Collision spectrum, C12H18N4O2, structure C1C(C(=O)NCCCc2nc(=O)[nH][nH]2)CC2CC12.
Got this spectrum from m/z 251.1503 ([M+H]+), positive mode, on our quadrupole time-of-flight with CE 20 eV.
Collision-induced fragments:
| Peak m/z | rel. int. | assignment |
| ---: | ---: | ---: |
| 143.0932 | 100 | C5H11N4O+ |
| 126.0669 | 52 | C5H8N3O+ |
| 81.0698 | 52 | C6H9+ |
| 251.1504 | 48 | C12H19N4O2+ |
| 109.0649 | 13 | C7H9O+ |
| 169.0714 | 5 | C6H9N4O2+ |
| 79.0539 | 4 | C6H7+ |
| 161.0957 | 3 |  |
